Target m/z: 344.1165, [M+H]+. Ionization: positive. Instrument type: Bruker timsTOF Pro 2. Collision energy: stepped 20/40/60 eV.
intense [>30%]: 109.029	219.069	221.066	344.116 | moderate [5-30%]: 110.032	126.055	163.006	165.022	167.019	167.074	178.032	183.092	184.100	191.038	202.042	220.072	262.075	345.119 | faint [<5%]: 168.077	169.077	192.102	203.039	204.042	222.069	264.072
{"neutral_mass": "343.1088", "formula": "C18H18ClN3O2", "fragments": "262.075 C13H13ClN3O+, 219.069 C12H12ClN2+, 202.042 C12H9ClN+, 183.092 C12H11N2+, 167.074 C12H9N+, 165.022 C8H6ClN2+, 163.006 C8H4ClN2+, 109.029 C6H5O2+", "smiles": "c1cc(Cl)cc(C#N)c1N1CCC(NC(=O)c2occc2C)CC1"}
